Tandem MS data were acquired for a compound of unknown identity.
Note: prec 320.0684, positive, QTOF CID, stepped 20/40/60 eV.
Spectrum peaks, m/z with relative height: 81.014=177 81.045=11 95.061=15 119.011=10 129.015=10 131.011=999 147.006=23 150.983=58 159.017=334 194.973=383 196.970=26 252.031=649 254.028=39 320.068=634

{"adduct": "[M+H]+", "neutral_mass": "319.0602", "formula": "C12H12F3N3O2S", "rdbe": "7", "smiles": "CN(CCn1cccn1)S(=O)(=O)c1cc(F)c(F)c(F)c1", "name": "3,4,5-trifluoro-N-methyl-N-[2-(1H-pyrazol-1-yl)ethyl]benzene-1-sulfonamide"}
